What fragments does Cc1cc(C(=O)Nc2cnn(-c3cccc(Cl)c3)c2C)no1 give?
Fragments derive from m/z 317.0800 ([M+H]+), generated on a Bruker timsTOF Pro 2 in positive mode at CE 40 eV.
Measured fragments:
{110.0240, 15} <C5H4NO2+>
{152.0265, 44}
{156.0685, 20} <C10H8N2+>
{164.0266, 22}
{172.0868, 15} <C10H10N3+>
{191.0364, 18} <C10H8ClN2+>
{199.0744, 39}
{234.0432, 100} <C11H9ClN3O+>
Collision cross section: 177.8
